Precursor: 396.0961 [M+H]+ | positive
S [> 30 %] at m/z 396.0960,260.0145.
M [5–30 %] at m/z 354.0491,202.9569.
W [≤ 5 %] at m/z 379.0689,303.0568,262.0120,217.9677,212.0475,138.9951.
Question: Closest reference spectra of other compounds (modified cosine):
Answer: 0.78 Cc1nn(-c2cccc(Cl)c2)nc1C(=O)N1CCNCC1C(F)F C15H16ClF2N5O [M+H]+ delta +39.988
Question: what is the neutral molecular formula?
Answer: C15H20ClF2N3O3S
Question: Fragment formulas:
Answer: 354.0491 C12H15ClF2N3O3S+, 260.0145 C10H11ClNO3S+, 217.9677 C7H5ClNO3S+, 202.9569 C7H4ClO3S+
Question: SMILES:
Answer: CC(C)NS(=O)(=O)c1ccc(Cl)c(C(=O)N2CCNCC2C(F)F)c1
Question: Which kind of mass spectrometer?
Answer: Bruker timsTOF Pro 2
Question: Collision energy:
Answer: 20 eV
Question: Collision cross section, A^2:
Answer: 197.9
